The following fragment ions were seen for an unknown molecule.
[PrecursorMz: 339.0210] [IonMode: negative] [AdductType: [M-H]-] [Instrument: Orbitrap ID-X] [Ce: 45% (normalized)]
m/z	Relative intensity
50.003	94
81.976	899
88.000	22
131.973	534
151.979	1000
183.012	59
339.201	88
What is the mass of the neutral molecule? 340.0276. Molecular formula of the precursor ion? C10H10F3N4O2S2-. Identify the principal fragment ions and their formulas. 151.979 C4HF3NS-; 131.973 C4F2NS-; 81.976 C3NS-. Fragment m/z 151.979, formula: C4HF3NS-. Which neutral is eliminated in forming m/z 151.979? C6H9N3O2S. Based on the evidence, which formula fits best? C10H11F3N4O2S2. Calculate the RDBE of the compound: 6. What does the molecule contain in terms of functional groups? sulfonamide; pyrazole; thiazole; trifluoromethyl. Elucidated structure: c1(S(=O)(=O)NCc2nc(C(F)(F)F)cs2)c(C)cnn1C.
